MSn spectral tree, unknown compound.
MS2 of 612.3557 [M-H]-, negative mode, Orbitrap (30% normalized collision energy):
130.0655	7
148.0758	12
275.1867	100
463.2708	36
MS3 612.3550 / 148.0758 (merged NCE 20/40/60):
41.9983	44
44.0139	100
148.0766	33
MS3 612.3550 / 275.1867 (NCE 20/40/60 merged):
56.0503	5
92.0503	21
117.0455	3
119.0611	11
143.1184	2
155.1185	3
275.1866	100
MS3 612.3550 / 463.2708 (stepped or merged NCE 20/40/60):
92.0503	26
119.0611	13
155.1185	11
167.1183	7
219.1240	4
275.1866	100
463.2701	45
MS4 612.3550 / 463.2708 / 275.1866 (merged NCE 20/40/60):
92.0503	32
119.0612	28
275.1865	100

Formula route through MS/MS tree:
C36H46N5O4-, minus C27H36N4O3 gives C9H10NO-
C36H46N5O4-, minus C21H23NO3 gives C15H23N4O-
C36H46N5O4-, minus C9H11NO gives C27H35N4O3-, minus C12H12O2 gives C15H23N4O-
FORMULA	C36H47N5O4
SMILES	CC(C)(C)NC(=O)C1CN(Cc2cccnc2)CCN1CC(O)CC(Cc1ccccc1)C(=O)NC1c2ccccc2CC1O
NAME	indinavir
